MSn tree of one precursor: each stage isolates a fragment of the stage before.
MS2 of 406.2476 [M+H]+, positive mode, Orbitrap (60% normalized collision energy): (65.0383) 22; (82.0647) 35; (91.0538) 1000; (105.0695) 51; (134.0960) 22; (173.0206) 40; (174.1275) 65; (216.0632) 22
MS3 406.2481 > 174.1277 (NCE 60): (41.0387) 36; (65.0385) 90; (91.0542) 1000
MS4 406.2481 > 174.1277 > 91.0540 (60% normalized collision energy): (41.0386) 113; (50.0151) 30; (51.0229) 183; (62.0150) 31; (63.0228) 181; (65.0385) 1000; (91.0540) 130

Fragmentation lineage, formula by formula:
C25H32N3O2+ -(C13H16N2O2)-> C12H16N+ -(C5H9N)-> C7H7+
Top-ranked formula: C25H31N3O2. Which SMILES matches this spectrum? O=C(NC1CCN(Cc2ccccc2)CC1)C1CC(=O)N(CCc2ccccc2)C1. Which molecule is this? N-(1-BENZYLPIPERIDIN-4-YL)-5-OXO-1-(2-PHENYLETHYL)PYRROLIDINE-3-CARBOXAMIDE.
